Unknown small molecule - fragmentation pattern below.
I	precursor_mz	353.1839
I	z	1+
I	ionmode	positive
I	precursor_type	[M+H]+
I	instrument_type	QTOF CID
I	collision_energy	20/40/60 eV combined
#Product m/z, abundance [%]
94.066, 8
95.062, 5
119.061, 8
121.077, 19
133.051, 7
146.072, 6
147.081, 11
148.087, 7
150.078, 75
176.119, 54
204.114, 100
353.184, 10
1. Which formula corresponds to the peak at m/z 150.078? C6H8N5+
2. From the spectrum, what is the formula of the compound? C17H20N8O
3. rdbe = 12
4. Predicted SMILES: Cn1nccc1C1C(Nc2ncnc3c2cnn3C)CC(=O)N1C1CC1
